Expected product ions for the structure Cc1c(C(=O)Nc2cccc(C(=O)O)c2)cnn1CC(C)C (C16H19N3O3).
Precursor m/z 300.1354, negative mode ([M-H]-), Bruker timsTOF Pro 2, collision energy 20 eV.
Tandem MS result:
30-100% | 137.108 [C8H13N2-] / 200.082 [C11H10N3O-] / 300.134 [C16H18N3O3-]
5-30% | 214.099 [C12H12N3O-] / 256.145 [C15H18N3O-]
0-5% | 92.051 [C6H6N-] / 162.020 [C8H4NO3-]
